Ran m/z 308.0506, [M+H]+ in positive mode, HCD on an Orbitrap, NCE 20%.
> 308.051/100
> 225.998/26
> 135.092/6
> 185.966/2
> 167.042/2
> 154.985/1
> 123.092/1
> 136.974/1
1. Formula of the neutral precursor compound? C12H14BrN5
2. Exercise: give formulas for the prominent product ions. 225.998 C8H9BrN3+, 135.092 C8H11N2+
3. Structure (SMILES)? Cc1cnn(CC2CN(c3ncc(Br)cn3)C2)c1
